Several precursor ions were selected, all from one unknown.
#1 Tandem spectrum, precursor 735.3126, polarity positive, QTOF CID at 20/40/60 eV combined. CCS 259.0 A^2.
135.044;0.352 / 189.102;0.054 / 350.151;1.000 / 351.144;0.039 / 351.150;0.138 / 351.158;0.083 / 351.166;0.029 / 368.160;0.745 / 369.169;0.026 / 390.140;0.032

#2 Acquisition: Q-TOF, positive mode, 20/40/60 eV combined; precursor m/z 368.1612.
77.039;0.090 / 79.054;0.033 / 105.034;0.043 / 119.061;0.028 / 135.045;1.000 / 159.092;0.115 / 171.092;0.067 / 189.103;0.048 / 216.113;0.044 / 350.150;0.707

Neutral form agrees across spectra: 367.1527 from 735.3126 as [2M+H]+, 367.1539 from 368.1612 as [M+H]+.
{"formula": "C20H21N3O4", "fragments": "from the [M+H]+ precursor, 350.150 C20H20N3O3+; 171.092 C11H11N2+; 159.092 C10H11N2+; 135.045 C8H7O2+; 77.039 C6H5+", "smiles": "C1Oc2ccc(CNC(=O)CNc3ccccc3N3CCCC3=O)cc2O1", "name": "N-[(1,3-dioxaindan-5-yl)methyl]-2-{[2-(2-oxopyrrolidin-1-yl)phenyl]amino}acetamide"}
